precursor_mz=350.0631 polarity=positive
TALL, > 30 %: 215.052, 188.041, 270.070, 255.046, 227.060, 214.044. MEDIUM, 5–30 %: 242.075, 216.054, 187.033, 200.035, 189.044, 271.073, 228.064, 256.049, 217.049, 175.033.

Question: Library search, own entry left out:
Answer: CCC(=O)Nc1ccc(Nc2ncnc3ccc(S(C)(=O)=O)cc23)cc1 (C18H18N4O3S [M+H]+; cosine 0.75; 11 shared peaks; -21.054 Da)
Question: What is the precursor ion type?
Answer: [M+H]+
Question: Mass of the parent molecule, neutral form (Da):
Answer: 349.0555
Question: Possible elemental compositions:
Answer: C15H15N3O3S2 (+1.0 ppm), C14H20ClNO3S2 (-4.3 ppm), C14H10F2N5O2P (+5.2 ppm), C15H7F4N5O (-8.2 ppm), C11H13ClFN5O5 (-8.9 ppm); 104 CHNOPSFCl formulas within 10 ppm
Question: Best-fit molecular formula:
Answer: C15H15N3O3S2
Question: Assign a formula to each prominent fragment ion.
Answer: 270.070 C14H12N3OS+, 242.075 C13H12N3S+, 214.044 C11H8N3S+
Question: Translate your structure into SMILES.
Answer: CC(C(=O)Nc1ccc(-c2cn3ccsc3n2)cc1)S(C)(=O)=O
Question: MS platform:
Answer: Bruker timsTOF Pro 2
Question: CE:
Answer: 60 eV
Question: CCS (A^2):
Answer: 188.2
